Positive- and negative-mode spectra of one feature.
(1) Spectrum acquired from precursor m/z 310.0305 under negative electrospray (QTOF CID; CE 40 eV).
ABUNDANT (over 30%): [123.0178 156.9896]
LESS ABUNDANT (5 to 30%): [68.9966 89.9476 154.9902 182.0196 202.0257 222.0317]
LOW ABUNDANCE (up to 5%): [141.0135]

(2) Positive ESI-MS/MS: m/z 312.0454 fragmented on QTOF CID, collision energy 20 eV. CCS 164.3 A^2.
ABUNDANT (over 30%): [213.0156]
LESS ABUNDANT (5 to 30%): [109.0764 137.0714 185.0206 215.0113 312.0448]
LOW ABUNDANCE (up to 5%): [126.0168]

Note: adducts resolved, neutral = 311.0378 from 310.0305 as [M-H]-, 311.0381 from 312.0454 as [M+H]+.
- what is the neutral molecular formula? C10H12F3N3OS2
- Annotated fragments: from the [M-H]- precursor, 156.9896 C5H5N2S2-, 68.9966 CF3-
- Canonical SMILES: C(NC(=O)C(C)Sc1nnc(C2CC2)s1)C(F)(F)F
